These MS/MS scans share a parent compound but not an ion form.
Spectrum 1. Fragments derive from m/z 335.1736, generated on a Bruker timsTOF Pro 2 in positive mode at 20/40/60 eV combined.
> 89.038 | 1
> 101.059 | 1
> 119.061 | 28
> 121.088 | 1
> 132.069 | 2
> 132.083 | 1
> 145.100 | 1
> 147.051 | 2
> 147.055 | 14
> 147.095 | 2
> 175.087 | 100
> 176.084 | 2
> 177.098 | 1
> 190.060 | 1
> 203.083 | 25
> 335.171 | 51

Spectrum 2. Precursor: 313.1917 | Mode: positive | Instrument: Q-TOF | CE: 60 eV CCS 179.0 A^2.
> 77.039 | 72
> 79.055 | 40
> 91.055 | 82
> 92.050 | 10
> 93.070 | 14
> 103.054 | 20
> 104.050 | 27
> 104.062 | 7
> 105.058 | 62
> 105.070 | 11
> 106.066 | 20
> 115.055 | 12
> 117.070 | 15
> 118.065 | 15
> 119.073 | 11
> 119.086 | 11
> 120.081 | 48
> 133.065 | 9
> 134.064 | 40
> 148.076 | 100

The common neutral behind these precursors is 312.1844 from 335.1736 as [M+Na]+, 312.1844 from 313.1917 as [M+H]+.
FORMULA: C19H24N2O2
FRAGMENTS: from the [M+H]+ precursor, 148.076 C9H10NO+; 120.081 C8H10N+; 105.058 C7H7N+; 91.055 C7H7+; 77.039 C6H5+
NAME: 4-(dimethylamino)-N-[2-(2-methoxy-5-methylphenyl)ethyl]benzamide
SMILES: O(C)c1ccc(C)cc1CCNC(=O)c1ccc(N(C)C)cc1
